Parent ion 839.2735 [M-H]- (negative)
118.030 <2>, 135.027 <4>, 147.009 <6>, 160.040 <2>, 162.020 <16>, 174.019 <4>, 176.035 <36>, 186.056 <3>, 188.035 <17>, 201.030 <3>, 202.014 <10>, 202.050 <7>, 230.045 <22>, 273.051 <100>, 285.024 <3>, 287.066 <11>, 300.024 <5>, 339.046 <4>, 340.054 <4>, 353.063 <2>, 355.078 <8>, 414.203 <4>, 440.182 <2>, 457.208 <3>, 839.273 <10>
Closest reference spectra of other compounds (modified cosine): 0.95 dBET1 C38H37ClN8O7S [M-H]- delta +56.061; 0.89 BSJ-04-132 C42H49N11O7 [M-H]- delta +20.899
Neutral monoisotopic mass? 840.2820
From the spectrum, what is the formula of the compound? C42H45ClN8O7S
What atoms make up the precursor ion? C42H44ClN8O7S-
Which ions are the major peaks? 414.203 C22H28N3O5-; 176.035 C9H6NO3-; 162.020 C8H4NO3-; 147.009 C8H3O3-
Detected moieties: amide, imide, benzene ring, thiophene, aryl chloride, long alkyl chain
Common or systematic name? dBET6
Propose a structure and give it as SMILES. Cc1sc2c(c1C)C(c1ccc(Cl)cc1)=NC(CC(=O)NCCCCCCCCNC(=O)COc1cccc3c1C(=O)N(C1CCC(=O)NC1=O)C3=O)c1nnc(C)n1-2
Instrument: Orbitrap ID-X
Which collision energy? stepped or merged NCE 20/30/60
